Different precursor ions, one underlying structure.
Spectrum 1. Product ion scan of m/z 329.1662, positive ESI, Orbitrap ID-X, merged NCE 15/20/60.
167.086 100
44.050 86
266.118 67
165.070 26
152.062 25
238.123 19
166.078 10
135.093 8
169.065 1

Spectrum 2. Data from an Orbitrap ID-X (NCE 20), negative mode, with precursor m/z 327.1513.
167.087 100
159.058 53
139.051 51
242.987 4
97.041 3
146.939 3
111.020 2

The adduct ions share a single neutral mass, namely 328.1589 from 329.1662 as [M+H]+; 328.1586 from 327.1513 as [M-H]-.
FORMULA: C19H21FN2O2
FRAGMENTS: from the [M+H]+ precursor, 266.118 C17H16NO2+; 238.123 C16H16NO+; 167.086 C13H11+; 165.070 C13H9+; 44.050 C2H6N+
SMILES: CC(NC(=O)C(c1ccccc1)c1ccccc1)C(=O)NCCF
